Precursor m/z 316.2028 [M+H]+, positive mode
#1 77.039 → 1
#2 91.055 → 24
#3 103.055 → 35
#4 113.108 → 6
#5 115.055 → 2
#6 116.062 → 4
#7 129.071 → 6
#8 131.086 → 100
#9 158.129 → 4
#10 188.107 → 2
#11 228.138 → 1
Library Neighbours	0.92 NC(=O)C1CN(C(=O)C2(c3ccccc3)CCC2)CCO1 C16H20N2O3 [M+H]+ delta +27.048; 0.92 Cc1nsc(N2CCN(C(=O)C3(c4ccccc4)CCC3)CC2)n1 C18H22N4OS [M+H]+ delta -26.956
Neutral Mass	315.1947
Formula	C18H25N3O2
Fragments	158.129 C7H16N3O+, 131.086 C10H11+, 129.071 C10H9+, 116.062 C9H8+, 113.108 C6H13N2+, 103.055 C8H7+, 91.055 C7H7+
Smiles	NC(=O)CN1CCCN(C(=O)C2(c3ccccc3)CCC2)CC1
Instrument	Bruker timsTOF Pro 2
Collision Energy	40 eV
Ccs	172.5
